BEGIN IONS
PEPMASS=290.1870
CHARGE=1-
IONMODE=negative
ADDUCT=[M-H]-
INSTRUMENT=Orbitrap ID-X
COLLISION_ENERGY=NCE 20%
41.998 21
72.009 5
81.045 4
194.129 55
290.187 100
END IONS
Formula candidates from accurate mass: C16H25N3O2 (-1.4 ppm), C11H26ClN7 (+1.6 ppm), C9H25N9S (-3.7 ppm), C9H22FN9O (+3.9 ppm). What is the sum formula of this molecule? C16H25N3O2. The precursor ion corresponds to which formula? C16H24N3O2-. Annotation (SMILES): CCC(CC)n1nc(C)cc1C(=O)NC1C=CC(CO)C1.
